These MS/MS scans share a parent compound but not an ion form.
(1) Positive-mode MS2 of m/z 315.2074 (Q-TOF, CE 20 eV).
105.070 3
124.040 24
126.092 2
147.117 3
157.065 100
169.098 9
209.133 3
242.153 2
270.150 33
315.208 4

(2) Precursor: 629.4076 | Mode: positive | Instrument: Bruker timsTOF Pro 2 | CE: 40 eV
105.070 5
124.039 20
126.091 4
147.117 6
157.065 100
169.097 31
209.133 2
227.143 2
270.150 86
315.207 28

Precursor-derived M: 314.2001 from 315.2074 as [M+H]+; 314.2002 from 629.4076 as [2M+H]+.
Proposed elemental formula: C19H26N2O2. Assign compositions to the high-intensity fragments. from the [M+H]+ precursor, 270.150 C17H20NO2+, 169.098 C8H13N2O2+, 157.065 C11H9O+, 124.040 C6H6NO2+, 105.070 C8H9+. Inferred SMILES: CCCC(C)(NC(=O)c1ccc(CN(C)C)o1)c1ccccc1.
